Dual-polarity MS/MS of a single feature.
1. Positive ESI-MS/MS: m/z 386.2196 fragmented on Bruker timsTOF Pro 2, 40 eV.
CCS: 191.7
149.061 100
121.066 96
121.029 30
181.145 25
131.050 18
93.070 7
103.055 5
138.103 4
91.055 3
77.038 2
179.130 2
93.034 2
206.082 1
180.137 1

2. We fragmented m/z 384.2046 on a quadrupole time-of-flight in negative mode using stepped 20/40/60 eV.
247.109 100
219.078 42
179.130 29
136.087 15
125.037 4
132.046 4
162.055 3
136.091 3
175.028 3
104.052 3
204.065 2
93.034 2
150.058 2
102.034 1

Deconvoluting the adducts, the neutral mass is 385.2123 from 386.2196 as [M+H]+, 385.2119 from 384.2046 as [M-H]-.
{"formula": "C20H27N5O3", "fragments": "from the [M+H]+ precursor, 181.145 C9H17N4+; 149.061 C9H9O2+; 131.050 C9H7O+; 121.066 C8H9O+; 121.029 C7H5O2+", "smiles": "CCOc1ccccc1C(=O)NCC(=O)N1CCn2c(C(C)C)nnc2C1C"}
